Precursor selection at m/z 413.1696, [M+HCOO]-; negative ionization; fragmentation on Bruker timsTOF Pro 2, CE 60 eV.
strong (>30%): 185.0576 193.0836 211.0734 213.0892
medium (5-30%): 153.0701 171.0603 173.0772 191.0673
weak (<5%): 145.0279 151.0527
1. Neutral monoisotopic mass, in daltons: 368.1712
2. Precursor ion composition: C20H24F3N2O4-
3. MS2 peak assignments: 213.0892 C12H12F3-; 211.0734 C12H10F3-; 185.0576 C10H8F3-
4. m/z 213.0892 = C12H12F3-
5. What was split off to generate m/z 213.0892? C8H12N2O4
6. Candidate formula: C19H23F3N2O2
7. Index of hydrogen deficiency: 8
8. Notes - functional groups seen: amide, benzene ring, trifluoromethyl
9. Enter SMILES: O=C(NCCNC(=O)C1(c2cccc(C(F)(F)F)c2)CCCC1)C1CC1
10. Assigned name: N-[2-(cyclopropylformamido)ethyl]-1-[3-(trifluoromethyl)phenyl]cyclopentane-1-carboxamide
